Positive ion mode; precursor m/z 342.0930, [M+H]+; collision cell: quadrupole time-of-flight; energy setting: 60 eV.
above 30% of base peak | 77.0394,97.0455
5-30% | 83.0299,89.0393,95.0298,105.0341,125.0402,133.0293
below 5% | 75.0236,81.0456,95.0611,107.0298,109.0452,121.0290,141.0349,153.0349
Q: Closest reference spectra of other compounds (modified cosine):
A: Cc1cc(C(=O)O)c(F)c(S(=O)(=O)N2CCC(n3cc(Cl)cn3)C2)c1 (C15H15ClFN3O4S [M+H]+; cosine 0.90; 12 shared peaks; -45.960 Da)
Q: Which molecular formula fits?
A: C14H16FN3O4S
Q: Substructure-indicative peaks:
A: 109.0452 = fluorobenzyl; 105.0341 = benzoyl
Q: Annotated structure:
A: Cc1cc(C(=O)O)c(F)c(S(=O)(=O)N(C)CCn2cccn2)c1
